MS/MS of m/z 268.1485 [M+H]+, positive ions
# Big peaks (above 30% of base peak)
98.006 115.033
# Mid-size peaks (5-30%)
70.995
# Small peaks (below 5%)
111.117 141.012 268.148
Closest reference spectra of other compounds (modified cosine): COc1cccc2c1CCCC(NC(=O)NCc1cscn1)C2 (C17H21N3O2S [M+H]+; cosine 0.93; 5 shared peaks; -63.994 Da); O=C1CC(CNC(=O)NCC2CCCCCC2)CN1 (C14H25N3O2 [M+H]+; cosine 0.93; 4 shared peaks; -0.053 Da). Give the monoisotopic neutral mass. 267.1405. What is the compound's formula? C13H21N3OS. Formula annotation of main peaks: 141.012 C5H5N2OS+; 115.033 C4H7N2S+; 98.006 C4H4NS+. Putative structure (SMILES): C(C)C1(CNC(=O)NCc2cscn2)CCCC1. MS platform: Bruker timsTOF Pro 2. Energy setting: stepped 20/40/60 eV. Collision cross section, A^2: 166.8.
